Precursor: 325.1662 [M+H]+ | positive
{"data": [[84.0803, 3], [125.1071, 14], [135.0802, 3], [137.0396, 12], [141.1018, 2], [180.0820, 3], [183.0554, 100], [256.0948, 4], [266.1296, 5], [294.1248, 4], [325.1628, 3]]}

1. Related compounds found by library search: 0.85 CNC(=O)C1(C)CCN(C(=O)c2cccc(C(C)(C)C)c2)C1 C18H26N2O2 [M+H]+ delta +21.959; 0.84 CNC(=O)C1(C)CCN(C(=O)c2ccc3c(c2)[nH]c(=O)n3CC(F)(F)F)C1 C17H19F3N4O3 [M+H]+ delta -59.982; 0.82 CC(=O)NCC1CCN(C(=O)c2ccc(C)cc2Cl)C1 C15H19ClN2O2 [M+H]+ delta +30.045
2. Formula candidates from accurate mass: C18H20N4O2 (+0.9 ppm), C12H26Cl2N6 (-2.1 ppm), C16H25N2O3P (-4.2 ppm); 17 CHNOPSFCl formulas within 5 ppm
3. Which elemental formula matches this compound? C18H20N4O2
4. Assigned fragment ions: 294.1248 C17H16N3O2+; 266.1296 C16H16N3O+; 183.0554 C11H7N2O+; 125.1071 C7H13N2+; 84.0803 C5H10N+
5. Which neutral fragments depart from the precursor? CH5N (methylamine) to 294.1248
6. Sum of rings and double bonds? 11
7. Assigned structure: CNC(=O)C1CCCN(C(=O)c2cncnc2-c2ccccc2)C1
8. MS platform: Orbitrap ID-X
9. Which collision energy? NCE 30%
